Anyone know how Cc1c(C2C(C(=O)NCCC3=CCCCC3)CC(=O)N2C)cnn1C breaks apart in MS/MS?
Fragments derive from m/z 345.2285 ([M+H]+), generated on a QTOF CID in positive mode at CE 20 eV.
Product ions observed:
Abundant, 30-100%: [98.060 [C5H8NO+]; 194.129 [C10H16N3O+]; 220.109 [C11H14N3O2+]; 249.160 [C14H21N2O2+]; 314.187 [C18H24N3O2+]; 345.228 [C19H29N4O2+]]
Less abundant, 5-30%: [135.092 [C8H11N2+]; 138.103 [C7H12N3+]; 152.108 [C9H14NO+]; 192.113 [C10H14N3O+]]
Low abundance, 0-5%: [70.066 [C4H8N+]; 163.087 [C9H11N2O+]; 192.117; 206.091 [C10H12N3O2+]; 250.154]
CCS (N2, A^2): 189.9
